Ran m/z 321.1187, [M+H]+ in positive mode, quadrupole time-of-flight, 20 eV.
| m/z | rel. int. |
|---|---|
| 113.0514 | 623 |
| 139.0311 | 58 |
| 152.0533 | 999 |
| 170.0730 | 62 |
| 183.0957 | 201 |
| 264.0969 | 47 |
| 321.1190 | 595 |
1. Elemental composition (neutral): C15H17FN4OS
2. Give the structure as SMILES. Cc1nc2c(s1)C(N(C)C(=O)Nc1ccncc1F)CCC2
